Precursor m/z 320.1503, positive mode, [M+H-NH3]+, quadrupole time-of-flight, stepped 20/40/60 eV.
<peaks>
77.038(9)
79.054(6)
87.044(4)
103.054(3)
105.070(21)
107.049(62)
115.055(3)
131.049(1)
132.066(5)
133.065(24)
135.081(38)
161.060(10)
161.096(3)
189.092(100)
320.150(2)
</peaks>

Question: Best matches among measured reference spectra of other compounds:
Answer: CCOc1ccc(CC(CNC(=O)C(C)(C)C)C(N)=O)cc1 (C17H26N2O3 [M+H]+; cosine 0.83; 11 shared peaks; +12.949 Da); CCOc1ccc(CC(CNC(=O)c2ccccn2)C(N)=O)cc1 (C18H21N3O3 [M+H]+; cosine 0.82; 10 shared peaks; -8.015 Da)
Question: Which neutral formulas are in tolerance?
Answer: C13H20F4N6 (+3.0 ppm), C17H24N2O5 (+3.1 ppm), C8H23F3N8OS (+8.4 ppm); 39 CHNOPSFCl formulas within 10 ppm
Question: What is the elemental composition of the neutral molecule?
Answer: C17H24N2O5
Question: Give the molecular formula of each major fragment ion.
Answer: 189.092 C12H13O2+; 135.081 C9H11O+; 107.049 C7H7O+
Question: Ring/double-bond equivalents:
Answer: 7
Question: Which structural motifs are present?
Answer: amide, benzene ring
Question: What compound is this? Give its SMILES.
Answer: c1cc(OCC)ccc1CC(CNC(=O)C1COCCO1)C(N)=O
Question: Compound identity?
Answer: 3-[(1,4-dioxan-2-yl)formamido]-2-[(4-ethoxyphenyl)methyl]propanamide
